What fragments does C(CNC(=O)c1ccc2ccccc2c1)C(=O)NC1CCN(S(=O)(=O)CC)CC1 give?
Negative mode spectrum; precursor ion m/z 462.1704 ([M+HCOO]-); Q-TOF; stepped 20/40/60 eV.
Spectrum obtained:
416.166	100	C21H26N3O4S-
170.061	14	C11H8NO-
245.097	12
324.172	11	C19H22N3O2-
153.103	9	C8H13N2O-
141.104	8	C7H13N2O-
93.002	6	C2H5O2S-
112.077	4	C6H10NO-
124.077	3	C7H10NO-
233.097	2
